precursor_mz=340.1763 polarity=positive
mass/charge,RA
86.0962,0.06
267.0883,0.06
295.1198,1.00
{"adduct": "[M+H]+", "candidate_formulas": "C15H25ClF3N3 (+0.3 ppm), C18H21N5O2 (-1.5 ppm), C17H25NO6 (+2.5 ppm), C15H27F2NO3S (+3.1 ppm); 18 CHNOPSFCl formulas within 5 ppm", "formula": "C18H21N5O2", "fragments": "295.1198 C16H15N4O2+, 267.0883 C14H11N4O2+, 86.0962 C5H12N+", "class": "Pyrazolo1,5-apyrimidines", "smiles": "CN(C)CCCNc1ccn2ncc(-c3ccc4c(c3)OCO4)c2n1", "name": "RET-IN-3", "instrument": "Orbitrap ID-X", "collision_energy": "NCE 30"}
